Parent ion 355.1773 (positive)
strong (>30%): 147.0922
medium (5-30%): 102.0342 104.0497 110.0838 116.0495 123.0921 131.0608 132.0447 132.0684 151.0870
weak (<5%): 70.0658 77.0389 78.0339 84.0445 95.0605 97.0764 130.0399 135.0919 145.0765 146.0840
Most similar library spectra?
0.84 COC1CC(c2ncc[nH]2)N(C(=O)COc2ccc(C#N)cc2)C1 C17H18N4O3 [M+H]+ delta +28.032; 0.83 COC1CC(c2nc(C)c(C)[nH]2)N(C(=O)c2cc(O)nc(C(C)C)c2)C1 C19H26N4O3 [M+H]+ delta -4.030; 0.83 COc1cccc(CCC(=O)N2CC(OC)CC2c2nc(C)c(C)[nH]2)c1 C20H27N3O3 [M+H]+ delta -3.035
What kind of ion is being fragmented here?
[M+H]+
How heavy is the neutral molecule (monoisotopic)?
354.1692
Formulas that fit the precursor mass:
C19H22N4O3 (+2.4 ppm), C11H26N6O5S (+4.2 ppm), C9H20F6N8 (-4.2 ppm), C15H26F3N2O2P (+4.6 ppm); 52 CHNOPSFCl formulas within 10 ppm
Assigned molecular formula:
C19H22N4O3
Assigned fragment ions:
151.0870 C8H11N2O+, 147.0922 C9H11N2+, 132.0684 C8H8N2+, 123.0921 C7H11N2+, 102.0342 C7H4N+
Top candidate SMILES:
COC1CC(c2nc(C)c(C)[nH]2)N(C(=O)COc2ccc(C#N)cc2)C1
Instrument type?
Bruker timsTOF Pro 2
Collision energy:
60 eV
Collision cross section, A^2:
182.4
